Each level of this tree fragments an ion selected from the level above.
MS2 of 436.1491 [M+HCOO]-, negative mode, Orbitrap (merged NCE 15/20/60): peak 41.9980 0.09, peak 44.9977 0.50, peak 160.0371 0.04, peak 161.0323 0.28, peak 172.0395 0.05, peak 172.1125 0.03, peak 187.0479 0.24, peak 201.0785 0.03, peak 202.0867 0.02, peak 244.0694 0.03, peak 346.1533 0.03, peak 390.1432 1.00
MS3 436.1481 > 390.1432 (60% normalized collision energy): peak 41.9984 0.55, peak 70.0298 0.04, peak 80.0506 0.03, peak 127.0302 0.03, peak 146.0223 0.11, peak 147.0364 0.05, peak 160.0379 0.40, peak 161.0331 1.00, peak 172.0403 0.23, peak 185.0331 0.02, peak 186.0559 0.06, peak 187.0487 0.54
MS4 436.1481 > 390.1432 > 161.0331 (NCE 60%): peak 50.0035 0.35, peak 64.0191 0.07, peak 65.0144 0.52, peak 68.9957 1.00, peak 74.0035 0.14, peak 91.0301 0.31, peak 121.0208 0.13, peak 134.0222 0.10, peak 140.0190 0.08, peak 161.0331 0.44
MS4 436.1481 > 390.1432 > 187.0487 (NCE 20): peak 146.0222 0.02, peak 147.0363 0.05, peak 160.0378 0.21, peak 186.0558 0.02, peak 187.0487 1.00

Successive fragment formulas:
C21H21F3N3O4- -(CH2O2)-> C20H19F3N3O2- -(C14H15NO2)-> C6H4F3N2-
C21H21F3N3O4- -(CH2O2)-> C20H19F3N3O2- -(C12H13NO2)-> C8H6F3N2-
FORMULA	C20H20F3N3O2
SMILES	c1(N2CCN(C(=O)C(CC)c3ccccc3)CC2=O)ccnc(C(F)(F)F)c1
